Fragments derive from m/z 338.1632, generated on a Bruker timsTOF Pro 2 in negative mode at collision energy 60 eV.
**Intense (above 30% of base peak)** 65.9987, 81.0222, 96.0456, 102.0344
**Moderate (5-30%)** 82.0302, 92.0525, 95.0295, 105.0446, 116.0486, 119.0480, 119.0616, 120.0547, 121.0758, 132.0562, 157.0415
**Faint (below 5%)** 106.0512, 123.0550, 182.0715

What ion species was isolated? [M-H]-. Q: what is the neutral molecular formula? C18H21N5O2. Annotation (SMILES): Cn1cc(C2(C)CN(C(=O)NCc3cccc(C#N)c3)CCO2)cn1.
